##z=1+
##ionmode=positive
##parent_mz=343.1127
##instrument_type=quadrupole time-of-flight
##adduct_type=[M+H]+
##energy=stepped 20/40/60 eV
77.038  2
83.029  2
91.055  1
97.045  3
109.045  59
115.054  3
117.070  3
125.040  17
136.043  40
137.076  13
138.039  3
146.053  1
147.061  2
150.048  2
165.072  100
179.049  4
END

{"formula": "C15H19FN2O4S", "smiles": "O=C(NC1CCS(=O)(=O)C1)NC1CCCOc2ccc(F)cc21"}
